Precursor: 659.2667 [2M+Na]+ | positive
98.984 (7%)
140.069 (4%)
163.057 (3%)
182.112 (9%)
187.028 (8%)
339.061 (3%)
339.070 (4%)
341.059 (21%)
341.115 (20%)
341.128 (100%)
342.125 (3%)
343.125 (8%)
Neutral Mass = 318.1380
Formula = C17H19FN2O3
Smiles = Cc1c(CNC(=O)C2CCN(C)C(=O)C2)oc2ccc(F)cc12
Instrument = Bruker timsTOF Pro 2
Collision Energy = 60 eV
Ccs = 244.7
